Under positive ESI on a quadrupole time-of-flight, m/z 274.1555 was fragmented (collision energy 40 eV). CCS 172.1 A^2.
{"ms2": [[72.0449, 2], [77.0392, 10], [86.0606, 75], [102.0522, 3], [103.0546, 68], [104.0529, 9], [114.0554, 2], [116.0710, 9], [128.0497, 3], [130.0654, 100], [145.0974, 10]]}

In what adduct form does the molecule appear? [M+H]+
Candidate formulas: C8H19N9S (-0.7 ppm), C7H21ClFN7O (+0.8 ppm), C10H22F3N3S (-1.6 ppm), C15H19N3O2 (+1.8 ppm), C10H20ClN7 (+5.0 ppm); 12 CHNOPSFCl formulas within 10 ppm
Formula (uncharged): C15H19N3O2
Peak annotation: 130.0654 C9H8N+; 103.0546 C8H7+; 86.0606 C4H8NO+
Notable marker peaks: 77.0392 = phenyl
Can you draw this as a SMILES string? N1(C(C)c2cccc(C#N)c2)CCOC(C(=O)NC)C1
